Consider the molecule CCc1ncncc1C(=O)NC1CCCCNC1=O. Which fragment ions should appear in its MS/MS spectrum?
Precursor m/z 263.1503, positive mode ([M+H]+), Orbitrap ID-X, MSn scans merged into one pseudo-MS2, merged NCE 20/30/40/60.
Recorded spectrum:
129.102 999 [C6H13N2O+]
84.081 916 [C5H10N+]
135.055 831 [C7H7N2O+]
263.150 622 [C13H19N4O2+]
80.049 366 [C5H6N+]
53.039 332 [C4H5+]
56.049 332 [C3H6N+]
108.044 217 [C6H6NO+]
245.139 179 [C13H17N4O+]
107.060 142 [C6H7N2+]
112.075 74 [C6H10NO+]
53.002 50 [C3HO+]
